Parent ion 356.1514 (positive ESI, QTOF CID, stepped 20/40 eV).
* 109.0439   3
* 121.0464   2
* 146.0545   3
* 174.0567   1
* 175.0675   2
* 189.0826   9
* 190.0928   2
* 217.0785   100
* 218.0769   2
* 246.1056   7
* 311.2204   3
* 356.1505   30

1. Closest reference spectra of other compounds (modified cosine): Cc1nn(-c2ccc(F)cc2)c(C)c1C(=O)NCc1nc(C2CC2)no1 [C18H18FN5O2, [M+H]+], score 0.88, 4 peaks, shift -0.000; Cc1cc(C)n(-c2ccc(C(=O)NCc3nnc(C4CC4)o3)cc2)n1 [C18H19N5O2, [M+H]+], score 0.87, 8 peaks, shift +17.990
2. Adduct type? [M+H]+
3. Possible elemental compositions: C18H18FN5O2 (-0.9 ppm), C12H26ClN5O3S (-1.0 ppm), C13H21N7O3S (+4.1 ppm), C12H20F3N5O4 (-7.4 ppm), C21H22FNOS (+9.9 ppm); 56 CHNOPSFCl formulas within 10 ppm
4. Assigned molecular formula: C18H18FN5O2
5. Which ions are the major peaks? 246.1056 C13H13FN3O+; 217.0785 C12H10FN2O+
6. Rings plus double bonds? 12
7. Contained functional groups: amide, benzene ring, pyrazole, aryl fluoride
8. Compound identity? N-[(5-cyclopropyl-1,3,4-oxadiazol-2-yl)methyl]-4-(3,5-dimethyl-1H-pyrazol-1-yl)-3-fluorobenzamide
9. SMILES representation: Cc1cc(C)n(-c2ccc(C(=O)NCc3nnc(C4CC4)o3)cc2F)n1
